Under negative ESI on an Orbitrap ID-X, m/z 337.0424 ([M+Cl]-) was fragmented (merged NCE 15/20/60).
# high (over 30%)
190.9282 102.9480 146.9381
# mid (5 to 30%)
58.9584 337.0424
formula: C15H14N2O3S
